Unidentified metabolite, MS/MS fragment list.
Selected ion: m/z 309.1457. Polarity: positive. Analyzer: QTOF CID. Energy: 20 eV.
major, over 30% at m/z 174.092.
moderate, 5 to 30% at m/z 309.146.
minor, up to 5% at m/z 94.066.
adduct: [M+H]+
formula: C16H16N6O
smiles: O=C1CCCN1c1ccc(CNc2ncnc3[nH]ncc23)cc1
